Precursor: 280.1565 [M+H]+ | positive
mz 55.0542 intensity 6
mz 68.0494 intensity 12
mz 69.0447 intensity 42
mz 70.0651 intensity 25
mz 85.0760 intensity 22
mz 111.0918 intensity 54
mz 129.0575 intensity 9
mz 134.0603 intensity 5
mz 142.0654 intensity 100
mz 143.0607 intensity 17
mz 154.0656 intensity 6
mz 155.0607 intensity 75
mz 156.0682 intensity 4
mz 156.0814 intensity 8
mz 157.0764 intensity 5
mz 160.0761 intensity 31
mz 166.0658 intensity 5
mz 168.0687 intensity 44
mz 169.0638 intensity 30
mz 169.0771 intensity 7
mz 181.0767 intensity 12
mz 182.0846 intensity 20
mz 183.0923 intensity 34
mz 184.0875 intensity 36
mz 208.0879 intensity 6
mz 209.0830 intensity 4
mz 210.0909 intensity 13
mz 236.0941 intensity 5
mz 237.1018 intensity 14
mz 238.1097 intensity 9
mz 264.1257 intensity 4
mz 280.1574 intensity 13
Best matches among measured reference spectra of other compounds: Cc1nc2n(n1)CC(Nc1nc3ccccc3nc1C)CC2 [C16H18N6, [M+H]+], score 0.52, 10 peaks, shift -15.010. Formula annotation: C16H17N5. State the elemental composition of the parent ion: C16H18N5+. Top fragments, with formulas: 237.1018 C13H11N5+; 210.0909 C12H10N4+; 129.0575 C9H7N+; 70.0651 C4H8N+; 68.0494 C4H6N+. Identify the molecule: 8-[4-methyl-5-(pyrrolidin-1-yl)-4H-1,2,4-triazol-3-yl]quinoline. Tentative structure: c1ccc2cccc(-c3nnc(N4CCCC4)n3C)c2n1. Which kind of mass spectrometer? Orbitrap ID-X. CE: NCE 60%.
